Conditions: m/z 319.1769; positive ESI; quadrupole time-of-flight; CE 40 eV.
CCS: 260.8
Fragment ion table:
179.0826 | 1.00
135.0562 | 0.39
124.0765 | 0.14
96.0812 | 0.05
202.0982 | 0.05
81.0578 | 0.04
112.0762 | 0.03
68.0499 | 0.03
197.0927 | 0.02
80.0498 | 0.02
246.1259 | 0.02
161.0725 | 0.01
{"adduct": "[M+H]+", "neutral_mass": "318.1692", "precursor_ion": "C16H23N4O3+", "fragments": "179.0826 C9H11N2O2+; 135.0562 C7H7N2O+; 124.0765 C7H10NO+", "formula": "C16H22N4O3", "rdbe": "8", "groups": "amide, pyrazole", "smiles": "CCc1onc(C)c1CNC(=O)c1n[nH]c2c1CC(C)OC2C"}
